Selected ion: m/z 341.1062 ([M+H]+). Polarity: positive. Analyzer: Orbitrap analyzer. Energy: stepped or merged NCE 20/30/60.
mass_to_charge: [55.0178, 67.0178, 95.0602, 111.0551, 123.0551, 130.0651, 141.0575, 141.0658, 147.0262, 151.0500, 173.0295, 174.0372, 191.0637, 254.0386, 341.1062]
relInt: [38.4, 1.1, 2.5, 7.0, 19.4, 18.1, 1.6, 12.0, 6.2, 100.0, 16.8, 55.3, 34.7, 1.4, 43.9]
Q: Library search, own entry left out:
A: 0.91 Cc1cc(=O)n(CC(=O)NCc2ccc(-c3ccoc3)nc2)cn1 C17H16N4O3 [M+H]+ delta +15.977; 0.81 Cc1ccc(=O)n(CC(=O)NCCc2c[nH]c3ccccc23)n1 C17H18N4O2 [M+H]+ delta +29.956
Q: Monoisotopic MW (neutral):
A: 340.0994
Q: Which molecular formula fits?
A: C17H16N4O2S
Q: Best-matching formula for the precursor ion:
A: C17H17N4O2S+
Q: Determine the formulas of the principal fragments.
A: 191.0637 C10H11N2S+; 174.0372 C10H8NS+; 173.0295 C10H7NS+; 151.0500 C7H7N2O2+; 123.0551 C6H7N2O+; 111.0551 C5H7N2O+; 55.0178 C3H3O+
Q: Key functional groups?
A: amide, pyridine, thiophene, pyrimidine
Q: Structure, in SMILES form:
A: c1(=O)cc(C)ncn1CC(=O)NCc1cccnc1-c1cccs1
